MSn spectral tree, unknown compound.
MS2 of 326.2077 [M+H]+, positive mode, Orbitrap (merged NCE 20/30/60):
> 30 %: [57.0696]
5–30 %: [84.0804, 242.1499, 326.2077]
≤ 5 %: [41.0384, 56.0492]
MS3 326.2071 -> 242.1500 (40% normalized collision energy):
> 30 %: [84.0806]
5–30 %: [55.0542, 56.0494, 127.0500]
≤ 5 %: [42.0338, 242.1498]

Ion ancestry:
C16H28N3O4+ -(C5H8O)-> C11H20N3O3+
1. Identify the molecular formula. C16H27N3O4
2. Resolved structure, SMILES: COCCN1C(=O)CN(C2CCN(C(=O)C(C)(C)C)CC2)C1=O
3. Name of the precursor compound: 1-[1-(2,2-dimethylpropanoyl)piperidin-4-yl]-3-(2-methoxyethyl)imidazolidine-2,4-dione
